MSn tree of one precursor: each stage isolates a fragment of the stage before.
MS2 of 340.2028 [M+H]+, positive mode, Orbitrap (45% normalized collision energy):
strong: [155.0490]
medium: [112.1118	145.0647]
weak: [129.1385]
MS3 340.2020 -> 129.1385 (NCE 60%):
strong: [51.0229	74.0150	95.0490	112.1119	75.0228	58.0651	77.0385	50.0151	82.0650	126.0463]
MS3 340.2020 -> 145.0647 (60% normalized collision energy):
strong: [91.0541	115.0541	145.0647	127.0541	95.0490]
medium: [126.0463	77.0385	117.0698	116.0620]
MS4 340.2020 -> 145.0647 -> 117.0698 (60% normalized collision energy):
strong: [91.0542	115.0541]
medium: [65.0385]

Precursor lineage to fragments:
C20H26N3O2+ -(C13H9NO2)-> C7H17N2+
Give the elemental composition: C20H25N3O2. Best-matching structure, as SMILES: CN1CCC(CNC(=O)CNC(=O)c2ccc3ccccc3c2)CC1.
